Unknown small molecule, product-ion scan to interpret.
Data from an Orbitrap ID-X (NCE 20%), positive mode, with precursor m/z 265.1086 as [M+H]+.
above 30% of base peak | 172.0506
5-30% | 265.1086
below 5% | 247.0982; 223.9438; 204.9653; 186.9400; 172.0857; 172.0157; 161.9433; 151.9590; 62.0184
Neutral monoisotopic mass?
264.1011
Precursor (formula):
C15H13N4O+
Label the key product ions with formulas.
172.0506 C9H6N3O+
Formula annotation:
C15H12N4O
What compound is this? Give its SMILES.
c1(-c2ccccn2)[nH]ncc1C(=O)Nc1ccccc1
